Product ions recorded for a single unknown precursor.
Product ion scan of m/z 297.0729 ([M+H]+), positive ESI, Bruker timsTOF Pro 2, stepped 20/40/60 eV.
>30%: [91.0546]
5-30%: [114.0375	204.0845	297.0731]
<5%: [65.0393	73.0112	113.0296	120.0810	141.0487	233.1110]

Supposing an [M+H]+ ion, M works out to 297.0729 - 1.0073 = 296.0656 Da.
Candidates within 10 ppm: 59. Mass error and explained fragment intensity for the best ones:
C11H10F2N6S +0.2 ppm, 90%
C13H16N2O2S2 +1.0 ppm, 98%
C10H17FN2O3S2 -2.8 ppm, 90%
C8H17ClN6S2 +3.9 ppm, 90%
C10H15ClF2N4S -6.0 ppm, 94%
With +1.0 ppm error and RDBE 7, C13H16N2O2S2 fits the fragments better than the alternatives.
Annotated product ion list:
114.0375 C5H8NS+, loss of C8H9NO2S
91.0546 C7H7+, loss of C6H10N2O2S2; benzyl/tropylium
Pieces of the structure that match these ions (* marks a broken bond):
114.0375 *Cc1ncc(C)s1
91.0546 *Cc1ccccc1
Here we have N-[2-(5-methyl-1,3-thiazol-2-yl)ethyl]-1-phenylmethanesulfonamide, C13H16N2O2S2, whose SMILES is Cc1cnc(CCNS(=O)(=O)Cc2ccccc2)s1.
